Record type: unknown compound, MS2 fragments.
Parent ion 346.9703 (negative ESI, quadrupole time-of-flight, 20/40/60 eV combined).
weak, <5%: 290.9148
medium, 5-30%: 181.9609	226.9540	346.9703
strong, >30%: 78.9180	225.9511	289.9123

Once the [M-H]- adduct is accounted for, M = 346.9703 + 1.0073 = 347.9776 Da.
Allowing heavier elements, C11H13BrN2O4S fits at -1.0 ppm (RDBE 6).
The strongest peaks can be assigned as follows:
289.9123 C8H5BrNO4S-, loss of C3H7N
225.9511 C8H5BrNO2-, loss of C3H7NO2S
181.9609 C7H5BrN-, loss of C4H7NO4S
78.9180 Br-, loss of C11H12N2O4S; bromide
Structure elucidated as Cc1c(Br)cc(NS(=O)(=O)N2CCC2)cc1C(=O)O; its formula is C11H13BrN2O4S.
